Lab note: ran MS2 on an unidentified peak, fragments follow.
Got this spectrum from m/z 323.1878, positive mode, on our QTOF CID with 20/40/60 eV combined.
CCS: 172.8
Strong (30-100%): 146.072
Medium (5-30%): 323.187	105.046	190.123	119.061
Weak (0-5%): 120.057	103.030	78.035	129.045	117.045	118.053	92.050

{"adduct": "[M+H]+", "formula": "C19H22N4O", "smiles": "CN(CC1OCCN(C)C1c1ccccc1)c1ncccc1C#N"}
